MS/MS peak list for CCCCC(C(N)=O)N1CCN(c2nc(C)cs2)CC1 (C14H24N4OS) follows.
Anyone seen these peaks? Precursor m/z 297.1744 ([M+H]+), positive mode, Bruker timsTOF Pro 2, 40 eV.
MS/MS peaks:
Product m/z | Abund | label
112.1127 | 23 | C7H14N+
114.0379 | 7 | 
115.0335 | 8 | C4H7N2S+
138.1284 | 22 | C9H16N+
141.0490 | 100 | C6H9N2S+
167.0645 | 86 | C8H11N2S+
209.1110 | 11 | C11H17N2S+
252.1531 | 22 | C13H22N3S+
